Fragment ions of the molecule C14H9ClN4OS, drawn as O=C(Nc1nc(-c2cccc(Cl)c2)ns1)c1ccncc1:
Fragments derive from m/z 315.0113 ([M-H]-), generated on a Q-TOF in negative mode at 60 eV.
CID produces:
tall, > 30 %: [78.035 [C5H4N-] / 146.036]
medium, 5–30 %: [103.030 [C6H3N2-]]
